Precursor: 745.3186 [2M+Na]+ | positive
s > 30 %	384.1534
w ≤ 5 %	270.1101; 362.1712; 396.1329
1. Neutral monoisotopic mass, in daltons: 361.1638
2. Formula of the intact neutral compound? C18H23N3O5
3. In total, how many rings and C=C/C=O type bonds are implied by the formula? 9
4. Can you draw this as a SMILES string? COCc1nc(C2COCCN2C(=O)COc2c(C)cccc2C)no1
5. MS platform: Bruker timsTOF Pro 2
6. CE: 40 eV
7. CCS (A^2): 264.0
